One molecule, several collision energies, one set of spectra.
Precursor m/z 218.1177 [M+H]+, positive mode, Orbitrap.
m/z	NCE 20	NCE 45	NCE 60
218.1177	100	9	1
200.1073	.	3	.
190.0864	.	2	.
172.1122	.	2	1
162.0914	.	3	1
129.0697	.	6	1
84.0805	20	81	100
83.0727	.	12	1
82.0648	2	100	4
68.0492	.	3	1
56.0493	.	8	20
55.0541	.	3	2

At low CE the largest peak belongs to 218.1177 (C13H16NO2+); by high CE, 84.0805 (C5H10N+) is largest.
{"fragments": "84.0805 C5H10N+; 83.0727 C5H9N+; 82.0648 C5H8N+; 56.0493 C3H6N+", "formula": "C13H15NO2", "smiles": "O=C1C=C2C=CC3CC2(O1)C1CCCCN31"}
